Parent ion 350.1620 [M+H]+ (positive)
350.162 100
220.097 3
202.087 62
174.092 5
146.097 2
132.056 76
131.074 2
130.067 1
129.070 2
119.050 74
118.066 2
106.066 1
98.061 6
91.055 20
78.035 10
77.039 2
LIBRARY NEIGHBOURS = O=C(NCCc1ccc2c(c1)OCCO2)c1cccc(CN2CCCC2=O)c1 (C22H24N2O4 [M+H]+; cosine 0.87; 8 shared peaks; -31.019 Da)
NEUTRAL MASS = 349.1539
FORMULA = C19H19N5O2
DIAGNOSTIC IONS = 91.055 = benzyl/tropylium
NAME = 3-[(2-oxopyrrolidin-1-yl)methyl]-N-({[1,2,4]triazolo[4,3-a]pyridin-3-yl}methyl)benzamide
SMILES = O=C(NCc1nnc2ccccn12)c1cccc(CN2CCCC2=O)c1
INSTRUMENT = Bruker timsTOF Pro 2
COLLISION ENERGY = 20/40/60 eV combined
CCS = 177.7
